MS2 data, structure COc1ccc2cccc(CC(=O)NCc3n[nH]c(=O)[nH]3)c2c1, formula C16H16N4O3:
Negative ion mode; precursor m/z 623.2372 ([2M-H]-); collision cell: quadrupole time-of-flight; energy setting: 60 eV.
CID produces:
Low abundance (≤ 5 %):
171.082 [C12H11O-]
Less abundant (5–30 %):
139.027 [C4H3N4O2-],156.058
Abundant (> 30 %):
113.048 [C3H5N4O-]
Collision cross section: 236.0
